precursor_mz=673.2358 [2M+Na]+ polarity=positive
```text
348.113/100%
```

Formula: C18H16FN3O2
Instrument: Bruker timsTOF Pro 2
Collision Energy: 20 eV
Ccs: 249.7
